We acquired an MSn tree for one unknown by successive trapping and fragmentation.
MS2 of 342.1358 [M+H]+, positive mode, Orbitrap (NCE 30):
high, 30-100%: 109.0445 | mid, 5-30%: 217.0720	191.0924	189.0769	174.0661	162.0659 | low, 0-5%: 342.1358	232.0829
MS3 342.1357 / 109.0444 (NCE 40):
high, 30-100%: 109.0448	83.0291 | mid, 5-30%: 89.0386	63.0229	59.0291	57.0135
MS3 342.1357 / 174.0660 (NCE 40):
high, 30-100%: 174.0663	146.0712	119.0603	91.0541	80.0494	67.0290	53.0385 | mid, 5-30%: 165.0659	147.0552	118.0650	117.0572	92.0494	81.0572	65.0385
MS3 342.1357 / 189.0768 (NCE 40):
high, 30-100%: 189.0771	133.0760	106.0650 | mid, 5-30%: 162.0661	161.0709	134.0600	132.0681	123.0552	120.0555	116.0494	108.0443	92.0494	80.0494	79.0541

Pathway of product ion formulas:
C17H17FN5O2+, minus C10H11N5O2 gives C7H6F+
C17H17FN5O2+, minus C8H9FN2O gives C9H8N3O+
C17H17FN5O2+, minus C8H8FNO gives C9H9N4O+
Top-ranked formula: C17H16FN5O2. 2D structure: N1(C(=O)NCc2ccc(F)cc2)CCc2nc3cc[nH]n3c(=O)c2C1.
